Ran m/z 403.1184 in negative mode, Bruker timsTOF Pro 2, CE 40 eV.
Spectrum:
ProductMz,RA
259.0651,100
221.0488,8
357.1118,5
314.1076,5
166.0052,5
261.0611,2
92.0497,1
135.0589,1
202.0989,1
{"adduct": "[M+HCOO]-", "neutral_mass": "358.1197", "candidate_formulas": "C18H19ClN4O2 (+1.5 ppm), C18H18F4O3 (+2.8 ppm), C17H27O2PS2 (+3.3 ppm); 96 CHNOPSFCl formulas within 10 ppm", "formula": "C18H19ClN4O2", "precursor_ion": "C19H20ClN4O4-", "fragments": "357.1118 C18H18ClN4O2-, 314.1076 C17H17ClN3O-, 259.0651 C14H12ClN2O-, 221.0488 C11H10ClN2O-, 166.0052 C8H5ClNO-", "smiles": "NC(=O)Nc1cccc(C(=O)N2CCNCC2c2cccc(Cl)c2)c1"}
